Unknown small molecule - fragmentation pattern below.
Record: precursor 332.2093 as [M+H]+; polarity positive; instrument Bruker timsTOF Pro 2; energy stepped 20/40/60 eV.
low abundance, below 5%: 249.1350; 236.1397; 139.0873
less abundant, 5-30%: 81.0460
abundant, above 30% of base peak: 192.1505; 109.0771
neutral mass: 331.2008
precursor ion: C17H26N5O2+
fragments: 192.1505 C11H18N3+; 139.0873 C7H11N2O+; 109.0771 C6H9N2+; 81.0460 C4H5N2+
formula: C17H25N5O2
smiles: CCn1nccc1CN1CCCCC1c1nnc(C2CCCO2)o1
